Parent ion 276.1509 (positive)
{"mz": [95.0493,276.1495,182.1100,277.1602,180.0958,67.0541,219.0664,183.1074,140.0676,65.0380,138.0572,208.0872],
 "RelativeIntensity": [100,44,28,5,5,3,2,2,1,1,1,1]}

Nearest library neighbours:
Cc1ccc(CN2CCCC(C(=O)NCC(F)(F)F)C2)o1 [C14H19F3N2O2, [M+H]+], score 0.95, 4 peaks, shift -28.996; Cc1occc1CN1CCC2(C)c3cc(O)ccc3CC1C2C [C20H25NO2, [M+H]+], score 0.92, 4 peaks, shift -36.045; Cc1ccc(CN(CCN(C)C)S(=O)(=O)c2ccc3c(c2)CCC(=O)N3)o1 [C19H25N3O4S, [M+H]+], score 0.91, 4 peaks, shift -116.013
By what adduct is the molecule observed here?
[M+H-CH3OH]+
Possible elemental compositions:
C16H22FN3O2 (+0.8 ppm), C18H26ClNO (-1.5 ppm), C16H25N3OS (-6.5 ppm); 15 CHNOPSFCl formulas within 10 ppm
State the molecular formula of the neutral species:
C16H22FN3O2
Identify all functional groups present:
amide, methoxy, pyridine, piperazine, aryl fluoride
Structure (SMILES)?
COC1(C(=O)N2CCN(c3ccc(F)cn3)CC2)CCCC1
MS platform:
Bruker timsTOF Pro 2
CE:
20 eV
Collision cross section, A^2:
159.1
